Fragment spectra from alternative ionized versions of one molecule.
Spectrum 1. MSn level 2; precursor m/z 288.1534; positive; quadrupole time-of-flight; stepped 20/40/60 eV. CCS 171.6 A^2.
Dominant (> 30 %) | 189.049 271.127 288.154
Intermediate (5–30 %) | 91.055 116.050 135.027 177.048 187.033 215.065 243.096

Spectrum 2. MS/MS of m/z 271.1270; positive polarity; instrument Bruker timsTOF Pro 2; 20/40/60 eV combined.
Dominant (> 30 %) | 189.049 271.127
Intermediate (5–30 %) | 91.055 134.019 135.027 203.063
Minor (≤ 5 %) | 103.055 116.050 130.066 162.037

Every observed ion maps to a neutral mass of 287.1461 from 288.1534 as [M+H]+; 287.1463 from 271.1270 as [M+H-NH3]+.
- Which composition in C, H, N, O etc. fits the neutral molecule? C16H21N3S
- Major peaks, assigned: from the [M+H-NH3]+ precursor, 203.063 C11H11N2S+, 189.049 C10H9N2S+, 162.037 C9H8NS+, 91.055 C7H7+
- Structural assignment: NCCC1CCN(c2ncc(-c3ccccc3)s2)CC1
